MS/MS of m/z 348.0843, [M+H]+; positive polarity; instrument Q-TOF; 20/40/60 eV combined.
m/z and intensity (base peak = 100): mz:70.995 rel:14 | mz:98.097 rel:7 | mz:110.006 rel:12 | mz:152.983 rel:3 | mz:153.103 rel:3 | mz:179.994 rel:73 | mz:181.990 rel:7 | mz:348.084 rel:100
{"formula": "C16H17N3O2S2", "groups": "imide; urea; thiophene; thiazole", "smiles": "O=C1NC2(CCCCC2)C(=O)N1Cc1csc(-c2ccsc2)n1", "name": "3-{[2-(thiophen-3-yl)-1,3-thiazol-4-yl]methyl}-1,3-diazaspiro[4.5]decane-2,4-dione"}
